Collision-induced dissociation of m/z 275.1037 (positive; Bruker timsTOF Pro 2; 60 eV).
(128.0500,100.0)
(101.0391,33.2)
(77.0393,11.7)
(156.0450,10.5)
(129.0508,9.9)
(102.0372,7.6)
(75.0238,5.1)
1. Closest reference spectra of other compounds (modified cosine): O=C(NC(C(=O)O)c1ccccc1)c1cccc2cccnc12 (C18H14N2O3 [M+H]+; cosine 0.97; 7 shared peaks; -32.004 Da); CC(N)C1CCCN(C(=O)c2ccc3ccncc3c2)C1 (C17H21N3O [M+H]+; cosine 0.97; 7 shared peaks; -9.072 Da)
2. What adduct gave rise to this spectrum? [M+H]+
3. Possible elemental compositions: C14H14N2O4 (+3.9 ppm), C12H16F2N2OS (+4.7 ppm), C9H15ClN6O2 (+7.0 ppm), C15H15FN2S (+8.9 ppm); 32 CHNOPSFCl formulas within 10 ppm
4. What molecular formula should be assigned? C14H14N2O4
5. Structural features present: carboxylic acid; amide; alcohol; benzene ring; pyridine
6. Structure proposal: CC(O)C(NC(=O)c1cccc2cccnc12)C(=O)O
